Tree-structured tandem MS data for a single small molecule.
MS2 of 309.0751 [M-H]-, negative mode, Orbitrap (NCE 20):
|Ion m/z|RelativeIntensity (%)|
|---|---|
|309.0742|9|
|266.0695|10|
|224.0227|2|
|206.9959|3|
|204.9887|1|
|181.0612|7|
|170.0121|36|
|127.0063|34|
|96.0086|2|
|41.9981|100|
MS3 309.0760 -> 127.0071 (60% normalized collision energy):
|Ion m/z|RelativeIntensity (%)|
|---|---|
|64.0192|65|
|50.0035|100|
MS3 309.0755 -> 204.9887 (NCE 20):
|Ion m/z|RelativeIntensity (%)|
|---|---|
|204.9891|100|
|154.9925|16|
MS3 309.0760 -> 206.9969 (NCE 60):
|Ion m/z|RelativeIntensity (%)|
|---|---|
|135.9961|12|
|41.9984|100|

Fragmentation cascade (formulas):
C13H14ClN4O3- -(C8H10N2O3)-> C5H4ClN2-
C13H14ClN4O3- -(C4H10N2O)-> C9H4ClN2O2-
1. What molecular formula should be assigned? C13H15ClN4O3
2. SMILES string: N(C(=O)NC1CC(=O)N(C(C)C)C1=O)c1cncc(Cl)c1
